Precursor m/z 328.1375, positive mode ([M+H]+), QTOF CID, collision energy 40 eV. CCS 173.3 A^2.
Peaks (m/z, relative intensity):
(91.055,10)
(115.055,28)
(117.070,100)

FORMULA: C19H21NO2S
SMILES: CC(C(=O)N(C)c1ccccc1)S(=O)CC=Cc1ccccc1
